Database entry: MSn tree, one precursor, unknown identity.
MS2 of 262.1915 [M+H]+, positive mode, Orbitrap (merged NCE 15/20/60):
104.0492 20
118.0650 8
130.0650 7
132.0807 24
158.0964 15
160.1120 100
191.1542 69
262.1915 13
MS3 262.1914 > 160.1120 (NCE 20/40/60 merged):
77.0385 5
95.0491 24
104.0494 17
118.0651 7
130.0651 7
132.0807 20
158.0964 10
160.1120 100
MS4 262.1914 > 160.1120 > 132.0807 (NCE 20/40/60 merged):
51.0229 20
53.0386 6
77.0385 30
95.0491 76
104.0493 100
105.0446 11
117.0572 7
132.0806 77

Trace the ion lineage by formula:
C15H24N3O+ -(C4H10N2O)-> C11H14N+ -(C2H4)-> C9H10N+
Question: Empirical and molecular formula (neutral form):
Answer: C15H23N3O
Question: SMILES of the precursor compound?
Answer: CCNC(=O)N(C)C1CCCN(c2ccccc2)C1
